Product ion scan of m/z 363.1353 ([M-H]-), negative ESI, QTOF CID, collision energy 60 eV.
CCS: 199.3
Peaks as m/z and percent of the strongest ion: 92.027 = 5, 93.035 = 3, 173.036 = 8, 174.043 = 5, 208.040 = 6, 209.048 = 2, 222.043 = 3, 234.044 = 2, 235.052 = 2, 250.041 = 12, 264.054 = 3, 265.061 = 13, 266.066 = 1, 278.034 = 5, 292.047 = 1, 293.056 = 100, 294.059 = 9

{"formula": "C21H20N2O4", "groups": "amide, imide, benzene ring", "smiles": "CN1C(=O)c2ccc(NC(=O)c3ccc(OC4CCCC4)cc3)cc2C1=O"}
